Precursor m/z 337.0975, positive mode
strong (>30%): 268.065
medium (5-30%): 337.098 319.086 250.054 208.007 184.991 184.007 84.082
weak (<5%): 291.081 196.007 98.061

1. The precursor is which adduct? [M+H]+
2. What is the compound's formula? C14H16N4O4S
3. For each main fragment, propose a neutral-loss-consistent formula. 319.086 C14H15N4O3S+; 268.065 C12H14NO4S+; 250.054 C12H12NO3S+; 208.007 C9H6NO3S+; 196.007 C8H6NO3S+; 184.007 C7H6NO3S+; 84.082 C5H10N+
4. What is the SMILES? O=C(O)c1ccccc1S(=O)(=O)N1CCCC(n2ccnn2)C1
5. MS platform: Bruker timsTOF Pro 2
6. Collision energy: 20 eV
7. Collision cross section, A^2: 169.9
